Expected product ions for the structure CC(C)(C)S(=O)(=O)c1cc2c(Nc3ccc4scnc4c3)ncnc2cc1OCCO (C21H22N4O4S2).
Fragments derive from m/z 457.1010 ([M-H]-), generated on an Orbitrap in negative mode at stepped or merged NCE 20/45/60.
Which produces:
质荷比 | 相对强度 (%)
259.0618 | 3
277.0543 | 15
291.0336 | 32
292.0413 | 9
293.0493 | 61
305.0490 | 35
319.0646 | 6
457.0991 | 100
